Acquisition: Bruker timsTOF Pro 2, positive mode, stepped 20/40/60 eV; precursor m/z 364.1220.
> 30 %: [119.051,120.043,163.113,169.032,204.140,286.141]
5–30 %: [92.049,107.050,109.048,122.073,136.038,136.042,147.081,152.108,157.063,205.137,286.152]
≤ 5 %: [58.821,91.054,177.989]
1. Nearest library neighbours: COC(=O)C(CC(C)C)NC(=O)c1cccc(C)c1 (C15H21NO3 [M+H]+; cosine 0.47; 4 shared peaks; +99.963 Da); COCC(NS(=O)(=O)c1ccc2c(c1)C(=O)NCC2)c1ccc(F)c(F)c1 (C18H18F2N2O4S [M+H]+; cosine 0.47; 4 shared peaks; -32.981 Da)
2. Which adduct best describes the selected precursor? [M+H]+
3. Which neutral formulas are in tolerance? C18H21NO5S (+1.9 ppm), C14H14F5N5O (+7.9 ppm), C11H13F4N9O (-8.8 ppm), C14H23ClN3O4P (+9.0 ppm); 96 CHNOPSFCl formulas within 10 ppm
4. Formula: C18H21NO5S
5. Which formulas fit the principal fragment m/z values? 169.032 C8H9O2S+, 120.043 C7H6NO+, 119.051 C8H7O+
6. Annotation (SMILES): CCCOc1cc(C)c(C)cc1S(=O)(=O)Nc1cccc(C(=O)O)c1
7. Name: 3-(4,5-dimethyl-2-propoxybenzenesulfonamido)benzoic acid
